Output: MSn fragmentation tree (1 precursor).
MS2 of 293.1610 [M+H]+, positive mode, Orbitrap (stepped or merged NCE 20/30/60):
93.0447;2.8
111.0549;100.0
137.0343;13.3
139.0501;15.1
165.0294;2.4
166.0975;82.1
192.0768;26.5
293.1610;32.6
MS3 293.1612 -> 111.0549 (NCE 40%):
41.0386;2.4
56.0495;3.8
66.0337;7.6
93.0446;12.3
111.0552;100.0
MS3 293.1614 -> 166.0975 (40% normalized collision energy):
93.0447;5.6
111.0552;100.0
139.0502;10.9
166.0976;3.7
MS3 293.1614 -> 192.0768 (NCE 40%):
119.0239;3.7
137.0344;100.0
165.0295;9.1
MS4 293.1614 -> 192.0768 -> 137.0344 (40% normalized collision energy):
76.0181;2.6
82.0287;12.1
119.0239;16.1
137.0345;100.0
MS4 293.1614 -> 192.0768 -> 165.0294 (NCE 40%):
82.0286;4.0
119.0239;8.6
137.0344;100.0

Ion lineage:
C14H21N4O3+ -(C9H14N2O2)-> C5H7N2O+
C14H21N4O3+ -(C6H9NO2)-> C8H12N3O+
C14H21N4O3+ -(C5H11NO)-> C9H10N3O2+ -(C3H5N)-> C6H5N2O2+
Q: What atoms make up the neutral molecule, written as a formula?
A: C14H20N4O3
Q: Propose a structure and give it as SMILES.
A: CN(C)C(=O)c1cc(NC(=O)NC2(C)CCOC2)ccn1
